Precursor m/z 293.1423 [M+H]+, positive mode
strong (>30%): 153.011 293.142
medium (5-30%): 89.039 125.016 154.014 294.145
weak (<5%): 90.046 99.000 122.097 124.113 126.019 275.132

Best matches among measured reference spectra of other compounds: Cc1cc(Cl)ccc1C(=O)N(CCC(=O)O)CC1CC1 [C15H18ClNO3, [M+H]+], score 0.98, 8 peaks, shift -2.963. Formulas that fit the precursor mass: C9H20F4N4S (+1.9 ppm), C16H21ClN2O (+2.7 ppm), C14H26ClO2P (-3.0 ppm), C6H19ClF2N8O (+4.0 ppm), C11H18F6N2 (-8.2 ppm); 25 CHNOPSFCl formulas within 10 ppm. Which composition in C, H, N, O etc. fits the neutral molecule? C16H21ClN2O. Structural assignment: Cc1ccc(C(=O)NCC2CCN(C3CC3)C2)c(Cl)c1. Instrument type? Bruker timsTOF Pro 2. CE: stepped 20/40/60 eV. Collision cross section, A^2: 167.5.
